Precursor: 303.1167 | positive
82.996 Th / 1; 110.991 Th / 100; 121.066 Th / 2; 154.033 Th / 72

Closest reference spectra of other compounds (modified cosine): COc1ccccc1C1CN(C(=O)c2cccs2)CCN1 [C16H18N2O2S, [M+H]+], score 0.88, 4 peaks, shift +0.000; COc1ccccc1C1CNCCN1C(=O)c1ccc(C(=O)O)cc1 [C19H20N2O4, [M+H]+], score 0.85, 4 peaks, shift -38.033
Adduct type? [M+H]+
So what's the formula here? C16H18N2O2S
Can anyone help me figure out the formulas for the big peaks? 154.033 C7H8NOS+, 110.991 C5H3OS+
What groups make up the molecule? amide, methoxy, secondary amine, benzene ring, piperazine, thiophene
Name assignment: 2-(4-methoxyphenyl)-1-(thiophene-2-carbonyl)piperazine
Identify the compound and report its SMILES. COc1ccc(C2CNCCN2C(=O)c2cccs2)cc1
Instrument: Bruker timsTOF Pro 2
Which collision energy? 40 eV
Collision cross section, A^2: 171.8
